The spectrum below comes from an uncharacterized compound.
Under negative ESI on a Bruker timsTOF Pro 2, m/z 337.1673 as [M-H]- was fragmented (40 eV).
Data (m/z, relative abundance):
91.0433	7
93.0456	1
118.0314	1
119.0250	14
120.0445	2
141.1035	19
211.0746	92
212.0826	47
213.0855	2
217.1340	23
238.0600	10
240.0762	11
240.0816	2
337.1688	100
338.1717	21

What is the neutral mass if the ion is [M-H]-? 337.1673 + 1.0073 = 338.1746 Da.
Elemental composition C19H22N4O2 (+0.9 ppm, RDBE 11), picked from 39 formulas within 10 ppm.
Annotated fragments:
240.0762 C13H10N3O2-, loss of C6H11N
217.1340 C13H17N2O-, loss of C6H4N2O
212.0826 C12H10N3O-, loss of C7H11NO
141.1035 C7H13N2O-, loss of C12H8N2O
119.0250 C6H3N2O-, loss of C13H18N2O
Fragmentation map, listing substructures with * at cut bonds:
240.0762 *C(=O)Nc1cccc(C(=O)Nc2ccccn2)c1
217.1340 *c1cccc(NC(=O)C2CCCCN2C)c1
212.0826 *Nc1cccc(C(=O)Nc2ccccn2)c1
141.1035 *NC(=O)C1CCCCN1C
The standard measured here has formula C19H22N4O2 and structure C(=O)(Nc1cccc(C(=O)Nc2ccccn2)c1)C1CCCCN1C.
